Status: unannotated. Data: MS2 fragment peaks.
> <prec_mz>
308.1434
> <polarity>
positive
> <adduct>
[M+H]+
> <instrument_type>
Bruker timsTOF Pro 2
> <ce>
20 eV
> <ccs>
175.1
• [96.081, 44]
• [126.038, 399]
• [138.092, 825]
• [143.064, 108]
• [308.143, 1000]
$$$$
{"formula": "C15H21N3O2S", "smiles": "CCc1cnc(CNC(=O)C(C)(C)c2c(C)noc2C)s1", "name": "2-(3,5-dimethyl-1,2-oxazol-4-yl)-N-[(5-ethyl-1,3-thiazol-2-yl)methyl]-2-methylpropanamide"}
